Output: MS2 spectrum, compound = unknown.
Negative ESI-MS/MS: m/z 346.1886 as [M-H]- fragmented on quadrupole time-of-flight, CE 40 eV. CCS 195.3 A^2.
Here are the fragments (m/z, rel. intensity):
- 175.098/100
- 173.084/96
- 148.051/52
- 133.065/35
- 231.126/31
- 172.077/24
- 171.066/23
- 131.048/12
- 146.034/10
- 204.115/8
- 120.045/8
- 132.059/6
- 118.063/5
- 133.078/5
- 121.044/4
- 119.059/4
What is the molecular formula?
C17H25N5O3
In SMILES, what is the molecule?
O=C(NOC(C)C=C)N1CCc2nnc(N3CCCOCC3)cc2C1
Name:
N-(but-3-en-2-yloxy)-3-(1,4-oxazepan-4-yl)-5H,6H,7H,8H-pyrido[4,3-c]pyridazine-6-carboxamide
